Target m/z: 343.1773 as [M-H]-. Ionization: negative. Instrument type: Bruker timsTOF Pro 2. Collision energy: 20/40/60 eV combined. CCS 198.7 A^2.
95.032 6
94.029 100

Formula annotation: C18H24N4O3
What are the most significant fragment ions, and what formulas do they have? 94.029 C5H4NO-
Output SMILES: COC1CC(COc2cccnc2)N(C(=O)c2cc(C(C)C)[nH]n2)C1
